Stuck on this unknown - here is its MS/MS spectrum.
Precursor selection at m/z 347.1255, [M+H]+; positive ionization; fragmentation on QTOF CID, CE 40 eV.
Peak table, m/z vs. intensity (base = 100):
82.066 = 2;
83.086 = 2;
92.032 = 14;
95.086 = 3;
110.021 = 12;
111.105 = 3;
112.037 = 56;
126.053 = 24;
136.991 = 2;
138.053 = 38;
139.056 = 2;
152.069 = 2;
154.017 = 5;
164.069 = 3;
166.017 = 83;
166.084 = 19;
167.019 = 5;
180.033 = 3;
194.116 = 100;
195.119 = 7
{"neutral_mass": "346.1172", "fragments": "194.116 C9H15F3N+; 166.017 C7H5ClN3+; 138.053 C5H7F3N+; 126.053 C4H7F3N+; 112.037 C3H5F3N+", "formula": "C15H18ClF3N4", "rdbe": "7", "smiles": "N#Cc1cnc(NCCC2CCN(CC(F)(F)F)CC2)c(Cl)c1", "name": "5-chloro-6-({2-[1-(2,2,2-trifluoroethyl)piperidin-4-yl]ethyl}amino)pyridine-3-carbonitrile"}
